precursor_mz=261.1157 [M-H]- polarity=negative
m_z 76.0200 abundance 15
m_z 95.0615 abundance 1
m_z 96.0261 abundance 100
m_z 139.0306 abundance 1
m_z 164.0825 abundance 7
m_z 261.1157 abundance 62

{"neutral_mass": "262.1230", "formula": "C13H15FN4O", "precursor_ion": "C13H14FN4O-", "groups": "amide; pyridine; pyrazole; aryl fluoride", "smiles": "CCn1cc(C(C)NC(=O)c2cncc(F)c2)cn1", "instrument": "Bruker timsTOF Pro 2", "collision_energy": "stepped 20/40/60 eV", "ccs": "163.7"}
